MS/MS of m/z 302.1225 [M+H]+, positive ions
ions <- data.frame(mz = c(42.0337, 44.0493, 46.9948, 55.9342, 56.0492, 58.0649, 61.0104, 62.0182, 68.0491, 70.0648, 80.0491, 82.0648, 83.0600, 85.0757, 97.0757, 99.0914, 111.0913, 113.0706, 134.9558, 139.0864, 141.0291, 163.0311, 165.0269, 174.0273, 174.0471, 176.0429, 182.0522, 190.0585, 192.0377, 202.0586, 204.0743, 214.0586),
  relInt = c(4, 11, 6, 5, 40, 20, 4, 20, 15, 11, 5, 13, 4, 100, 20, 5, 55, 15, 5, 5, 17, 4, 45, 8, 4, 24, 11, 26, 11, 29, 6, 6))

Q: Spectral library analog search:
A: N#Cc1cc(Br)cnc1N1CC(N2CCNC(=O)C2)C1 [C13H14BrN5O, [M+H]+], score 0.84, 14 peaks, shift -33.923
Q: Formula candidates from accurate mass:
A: C8H20ClN5O5 (-0.2 ppm), C12H14F3N5O (+0.6 ppm), C14H20FNO3S (+1.4 ppm), C10H19N7S2 (+2.9 ppm), C15H13F2N5 (+4.4 ppm); 17 CHNOPSFCl formulas within 5 ppm
Q: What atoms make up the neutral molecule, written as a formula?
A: C12H14F3N5O
Q: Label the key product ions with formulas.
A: 202.0586 C8H7F3N3+; 190.0585 C7H7F3N3+; 176.0429 C6H5F3N3+; 111.0913 C6H11N2+; 97.0757 C5H9N2+; 85.0757 C4H9N2+; 58.0649 C3H8N+; 56.0492 C3H6N+
Q: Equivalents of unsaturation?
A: 7
Q: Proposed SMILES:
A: O=C1CN(C2CN(c3nccc(C(F)(F)F)n3)C2)CCN1
Q: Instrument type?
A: Orbitrap ID-X
Q: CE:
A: NCE 60
